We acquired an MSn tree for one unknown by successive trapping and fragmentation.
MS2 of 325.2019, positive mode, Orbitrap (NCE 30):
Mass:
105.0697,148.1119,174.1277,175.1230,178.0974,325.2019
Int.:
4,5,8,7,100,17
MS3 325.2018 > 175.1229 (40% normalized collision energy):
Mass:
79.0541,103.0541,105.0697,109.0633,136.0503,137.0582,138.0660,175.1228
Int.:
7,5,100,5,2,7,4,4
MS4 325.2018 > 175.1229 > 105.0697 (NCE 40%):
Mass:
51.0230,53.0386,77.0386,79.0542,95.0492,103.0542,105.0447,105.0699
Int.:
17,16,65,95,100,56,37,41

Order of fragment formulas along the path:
C19H25N4O+ -(C8H10N2O)-> C11H15N2+ -(C3H6N2)-> C8H9+
{"adduct": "[M+H]+", "formula": "C19H24N4O", "smiles": "O=c1c(N2CCN(CCc3ccccc3)CC2)nccn1C1CC1"}
